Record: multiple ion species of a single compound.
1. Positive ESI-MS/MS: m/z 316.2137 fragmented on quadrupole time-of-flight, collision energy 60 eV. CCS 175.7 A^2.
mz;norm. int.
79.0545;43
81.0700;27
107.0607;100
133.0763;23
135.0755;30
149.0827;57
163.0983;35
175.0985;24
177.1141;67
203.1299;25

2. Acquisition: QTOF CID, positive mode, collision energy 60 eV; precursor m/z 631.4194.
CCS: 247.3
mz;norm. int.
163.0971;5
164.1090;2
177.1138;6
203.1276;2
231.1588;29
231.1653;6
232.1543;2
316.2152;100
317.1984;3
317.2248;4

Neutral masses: 315.2064 from 316.2137 as [M+H]+; 315.2061 from 631.4194 as [2M+H]+.
Formula	C17H25N5O
Fragments	from the [M+H]+ precursor, 177.1141 C9H13N4+, 163.0983 C8H11N4+, 149.0827 C7H9N4+, 81.0700 C6H9+, 79.0545 C6H7+
Smiles	O=C1CCCN1C1CCCN(c2cc(NC3CC3)ncn2)CC1
